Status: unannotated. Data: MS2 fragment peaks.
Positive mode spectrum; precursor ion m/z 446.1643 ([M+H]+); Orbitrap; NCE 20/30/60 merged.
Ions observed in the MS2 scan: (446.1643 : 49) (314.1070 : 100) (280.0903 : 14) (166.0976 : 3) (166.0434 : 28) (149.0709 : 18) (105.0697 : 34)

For [M+H]+ the neutral molecule weighs 446.1643 - 1.0073 = 445.1570.
Taking C24H23N5O2S from the 101 candidates at 5 ppm (-0.5 ppm error, RDBE 16).
Top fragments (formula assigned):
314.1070 C15H16N5OS+, loss of C9H8O
280.0903 C16H14N3S+, loss of C8H10N2O2
166.0434 C7H8N3S+, loss of C17H16N2O2
149.0709 C8H9N2O+, loss of C16H15N3OS
105.0697 C8H9+, loss of C16H15N5O2S
Output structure Cc1cccc(CC(=O)Nc2cc(-c3cccs3)nn2-c2nc(=O)c3c([nH]2)CCCC3)c1, formula C24H23N5O2S.
